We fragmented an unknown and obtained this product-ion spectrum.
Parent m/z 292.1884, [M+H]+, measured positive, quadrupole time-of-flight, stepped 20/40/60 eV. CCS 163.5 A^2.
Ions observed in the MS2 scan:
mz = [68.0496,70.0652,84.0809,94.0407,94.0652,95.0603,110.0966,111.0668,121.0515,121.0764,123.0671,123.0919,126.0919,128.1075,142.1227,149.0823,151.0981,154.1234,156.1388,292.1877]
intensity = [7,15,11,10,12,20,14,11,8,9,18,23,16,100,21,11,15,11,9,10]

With [M+H]+ as the ion type, we get M = 292.1884 - 1.0073 = 291.1811.
12 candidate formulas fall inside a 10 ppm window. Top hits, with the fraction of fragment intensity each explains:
C13H21N7O +1.3 ppm, 97%
C10H22FN7O2 -2.7 ppm, 79%
C11H26N5O2P -4.4 ppm, 90%
C17H25NO3 -8.0 ppm, 63%
With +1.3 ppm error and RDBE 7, C13H21N7O fits the fragments better than the alternatives.
Subformula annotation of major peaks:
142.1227 C8H16NO+, loss of C5H6N6
128.1075 C7H14NO+, loss of C6H8N6
126.0919 C7H12NO+, loss of C6H10N6
123.0919 C7H11N2+, loss of C6H11N5O
70.0652 C4H8N+, loss of C9H14N6O
Substructures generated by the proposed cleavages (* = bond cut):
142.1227 *CCN1CC(C)OC(C)C1
128.1075 *CN1CC(C)OC(C)C1
126.0919 *CN1CC(C)OC(C)C1
Formula C13H21N7O - structure CC1CN(CCCNc2ccc3nnnn3n2)CC(C)O1.
